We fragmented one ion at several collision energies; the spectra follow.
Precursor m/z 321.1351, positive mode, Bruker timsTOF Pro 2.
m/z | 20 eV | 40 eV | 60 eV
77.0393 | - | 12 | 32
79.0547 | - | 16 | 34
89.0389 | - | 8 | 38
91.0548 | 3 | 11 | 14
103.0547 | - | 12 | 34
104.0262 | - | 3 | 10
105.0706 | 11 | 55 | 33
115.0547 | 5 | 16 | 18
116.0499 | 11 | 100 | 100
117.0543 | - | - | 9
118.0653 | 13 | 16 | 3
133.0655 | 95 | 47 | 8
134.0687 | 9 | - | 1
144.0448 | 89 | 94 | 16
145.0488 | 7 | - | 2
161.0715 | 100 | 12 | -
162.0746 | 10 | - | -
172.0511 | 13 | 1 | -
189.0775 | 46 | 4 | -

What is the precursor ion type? [M+H]+. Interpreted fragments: 189.0775 C9H9N4O+, 172.0511 C9H6N3O+, 144.0448 C9H6NO+, 133.0655 C9H9O+, 118.0653 C8H8N+, 116.0499 C8H6N+, 115.0547 C9H7+, 105.0706 C8H9+. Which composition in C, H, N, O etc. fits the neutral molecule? C18H16N4O2. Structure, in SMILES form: O=C(NC1c2ccccc2CC1O)c1ccccc1-n1ccnn1.
